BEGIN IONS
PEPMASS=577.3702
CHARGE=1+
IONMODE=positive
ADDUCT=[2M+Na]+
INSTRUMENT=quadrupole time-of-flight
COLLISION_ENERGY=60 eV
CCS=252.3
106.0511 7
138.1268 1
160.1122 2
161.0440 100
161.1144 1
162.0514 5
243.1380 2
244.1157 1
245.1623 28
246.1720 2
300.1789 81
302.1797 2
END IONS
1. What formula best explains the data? C14H23N5O
2. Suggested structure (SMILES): CCn1cc(NC(=O)N2CCC(C)C3(CCC3)C2)nn1
